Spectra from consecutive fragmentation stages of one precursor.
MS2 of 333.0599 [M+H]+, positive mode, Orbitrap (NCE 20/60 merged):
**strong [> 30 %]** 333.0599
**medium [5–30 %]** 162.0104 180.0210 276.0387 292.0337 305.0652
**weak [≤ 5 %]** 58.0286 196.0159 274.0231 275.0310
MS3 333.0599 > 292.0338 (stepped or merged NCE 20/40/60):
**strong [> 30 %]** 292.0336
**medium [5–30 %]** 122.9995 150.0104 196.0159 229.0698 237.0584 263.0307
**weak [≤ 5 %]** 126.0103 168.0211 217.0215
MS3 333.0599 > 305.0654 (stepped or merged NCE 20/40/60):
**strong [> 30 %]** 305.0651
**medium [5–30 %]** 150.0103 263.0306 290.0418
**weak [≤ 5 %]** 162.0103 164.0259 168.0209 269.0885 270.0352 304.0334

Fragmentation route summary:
C17H12ClF2N2O+ -(C2H3N)-> C15H9ClF2NO+
C17H12ClF2N2O+ -(CO)-> C16H12ClF2N2+
- What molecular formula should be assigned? C17H11ClF2N2O
- Tentative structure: CNC(=O)c1cc(-c2c(F)cccc2F)nc2ccc(Cl)cc12
